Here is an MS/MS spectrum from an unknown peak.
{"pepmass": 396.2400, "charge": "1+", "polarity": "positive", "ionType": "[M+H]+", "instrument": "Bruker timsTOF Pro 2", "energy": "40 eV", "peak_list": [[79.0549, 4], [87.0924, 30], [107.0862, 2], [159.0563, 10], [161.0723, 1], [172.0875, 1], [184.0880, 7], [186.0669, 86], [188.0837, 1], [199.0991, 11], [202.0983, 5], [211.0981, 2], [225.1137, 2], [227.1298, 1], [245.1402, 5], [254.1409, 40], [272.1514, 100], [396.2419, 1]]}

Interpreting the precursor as [M+H]+ gives M = 396.2400 - 1.0073, i.e. 395.2327 Da.
Candidates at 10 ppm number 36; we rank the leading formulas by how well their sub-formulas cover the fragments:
C22H29N5O2 +1.5 ppm, 100%
C19H30FN5O3 -1.4 ppm, 99%
C15H34FN7S2 +6.6 ppm, 96%
Result: C22H29N5O2 explains the most MS/MS signal at +1.5 ppm, RDBE 11.
Main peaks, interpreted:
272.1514 C14H18N5O+, loss of C8H12O
254.1409 C14H16N5+, loss of C8H14O2
245.1402 C13H17N4O+, loss of C9H13NO
199.0991 C11H11N4+, loss of C11H19NO2
186.0669 C10H8N3O+, loss of C12H22N2O
87.0924 C4H11N2+, loss of C18H19N3O2
79.0549 C6H7+, loss of C16H23N5O2
For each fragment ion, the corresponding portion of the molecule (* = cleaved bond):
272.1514 *N1CCN(C(=O)c2cc(C)ccc2-n2cnnc2)CC1
186.0669 *C(=O)c1cc(C)ccc1-n1cnnc1
87.0924 *N1CCN(*)CC1
The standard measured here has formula C22H29N5O2 and structure Cc1ccc(-n2cnnc2)c(C(=O)N2CCN(C(=O)CCC3CCCC3)CC2)c1.
